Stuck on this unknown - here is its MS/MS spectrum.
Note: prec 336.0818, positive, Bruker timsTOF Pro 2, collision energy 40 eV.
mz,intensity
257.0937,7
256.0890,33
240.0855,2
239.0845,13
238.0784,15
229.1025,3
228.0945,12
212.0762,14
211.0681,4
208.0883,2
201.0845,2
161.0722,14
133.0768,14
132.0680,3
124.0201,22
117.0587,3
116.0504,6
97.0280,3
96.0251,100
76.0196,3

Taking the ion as [M+H]+, the neutral mass is 336.0818 - 1.0073 = 335.0745 Da.
How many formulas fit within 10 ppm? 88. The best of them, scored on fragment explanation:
C16H18NO3PS +0.1 ppm, 100%
C10H17F3NO6P -0.1 ppm, 100%
C15H14FN3O3S +1.6 ppm, 100%
Candidates C15H14FN3O3S and C16H18NO3PS share identical fragment coverage; final call C15H14FN3O3S (+1.6 ppm, RDBE 10).
Product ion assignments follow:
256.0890 C14H11FN3O+, loss of CH4O2S
238.0784 C14H9FN3+, loss of CH6O3S
228.0945 C13H11FN3+, loss of C2H4O3S
124.0201 C6H3FNO+, loss of C9H12N2O2S
96.0251 C5H3FN+, loss of C10H12N2O3S
Interpreted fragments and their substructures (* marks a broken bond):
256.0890 *N1CCc2c(NC(=O)c3ccc(F)cn3)cccc21
124.0201 *C(=O)c1ccc(F)cn1
96.0251 *c1ccc(F)cn1
Annotation: c1ccc(NC(=O)c2ccc(F)cn2)c2c1N(S(C)(=O)=O)CC2, C15H14FN3O3S
